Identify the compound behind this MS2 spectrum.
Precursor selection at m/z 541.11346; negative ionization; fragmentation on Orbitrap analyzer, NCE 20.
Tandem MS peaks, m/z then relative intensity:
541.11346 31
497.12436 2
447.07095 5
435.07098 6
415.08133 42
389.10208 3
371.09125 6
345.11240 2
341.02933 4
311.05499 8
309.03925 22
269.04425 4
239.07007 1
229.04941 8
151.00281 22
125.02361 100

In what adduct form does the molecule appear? [M-H]-. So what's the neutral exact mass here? 542.1213. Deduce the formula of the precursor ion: C30H21O10-. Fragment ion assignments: 415.08133 C24H15O7-, 309.03925 C17H9O6-, 229.04941 C13H9O4-, 151.00281 C7H3O4-, 125.02361 C6H5O3-. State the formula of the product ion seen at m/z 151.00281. C7H3O4-. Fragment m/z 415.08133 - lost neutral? C6H6O3. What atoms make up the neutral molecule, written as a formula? C30H22O10. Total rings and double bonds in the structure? 20. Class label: Biflavonoids and polyflavonoids. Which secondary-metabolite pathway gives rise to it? Shikimates and Phenylpropanoids / Flavonoids. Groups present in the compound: ketone, phenol, benzene ring. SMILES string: O=C1c2c(O)cc(O)cc2OC(c2ccc(O)cc2)C1C1C(=O)c2c(O)cc(O)cc2OC1c1ccc(O)cc1.
